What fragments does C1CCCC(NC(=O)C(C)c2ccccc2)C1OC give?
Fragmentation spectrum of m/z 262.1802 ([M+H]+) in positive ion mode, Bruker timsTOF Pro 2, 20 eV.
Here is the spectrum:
dominant (> 30 %): 230.1545, 98.0972, 105.0706, 150.0924
intermediate (5–30 %): 130.1237, 262.1805, 81.0701
minor (≤ 5 %): 113.0968
